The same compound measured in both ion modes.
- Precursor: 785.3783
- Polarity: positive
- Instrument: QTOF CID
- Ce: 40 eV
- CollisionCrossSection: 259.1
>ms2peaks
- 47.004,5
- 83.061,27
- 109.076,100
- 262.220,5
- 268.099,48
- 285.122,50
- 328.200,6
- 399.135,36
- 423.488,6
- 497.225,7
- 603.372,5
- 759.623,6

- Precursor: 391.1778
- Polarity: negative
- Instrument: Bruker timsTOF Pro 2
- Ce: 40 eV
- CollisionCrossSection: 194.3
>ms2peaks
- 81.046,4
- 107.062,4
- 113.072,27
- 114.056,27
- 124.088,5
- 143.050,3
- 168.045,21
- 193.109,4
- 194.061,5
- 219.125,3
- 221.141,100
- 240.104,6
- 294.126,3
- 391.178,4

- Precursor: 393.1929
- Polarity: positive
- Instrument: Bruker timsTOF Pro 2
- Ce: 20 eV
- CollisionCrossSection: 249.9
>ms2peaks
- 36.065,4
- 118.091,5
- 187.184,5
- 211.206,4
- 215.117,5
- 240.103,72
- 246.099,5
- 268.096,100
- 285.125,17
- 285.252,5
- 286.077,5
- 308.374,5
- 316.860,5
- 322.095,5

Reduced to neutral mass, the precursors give 392.1855 from 785.3783 as [2M+H]+; 392.1851 from 391.1778 as [M-H]-; 392.1856 from 393.1929 as [M+H]+.
{"formula": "C22H24N4O3", "fragments": "from the [2M+H]+ precursor, 285.122 C16H17N2O3+, 109.076 C6H9N2+, 83.061 C4H7N2+", "smiles": "CC(NC(=O)C1CCCN1C(=O)c1ccc2ccccc2c1O)c1cnn(C)c1"}
